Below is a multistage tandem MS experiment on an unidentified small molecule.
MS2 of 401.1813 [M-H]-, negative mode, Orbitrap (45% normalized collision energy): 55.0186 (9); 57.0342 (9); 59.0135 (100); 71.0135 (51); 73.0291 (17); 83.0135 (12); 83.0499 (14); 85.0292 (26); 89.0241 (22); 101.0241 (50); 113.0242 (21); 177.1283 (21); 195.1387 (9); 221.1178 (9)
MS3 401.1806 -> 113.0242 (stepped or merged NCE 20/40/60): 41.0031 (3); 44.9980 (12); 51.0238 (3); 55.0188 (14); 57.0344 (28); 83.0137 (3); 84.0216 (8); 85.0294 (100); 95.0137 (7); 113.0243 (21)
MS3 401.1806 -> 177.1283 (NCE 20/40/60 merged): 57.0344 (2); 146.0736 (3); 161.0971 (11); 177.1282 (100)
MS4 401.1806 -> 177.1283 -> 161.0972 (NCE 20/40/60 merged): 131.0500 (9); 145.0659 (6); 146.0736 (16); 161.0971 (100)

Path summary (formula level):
C19H29O9- -(C14H24O6)-> C5H5O3-
C19H29O9- -(C7H12O8)-> C12H17O- -(CH4)-> C11H13O-
1. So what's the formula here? C19H30O9
2. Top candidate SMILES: CC(CCC1C(C(=O)O)=CC(=O)CC1(C)C)OC1OC(CO)C(O)C(O)C1O
3. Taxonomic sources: Ornithogalum umbellatum
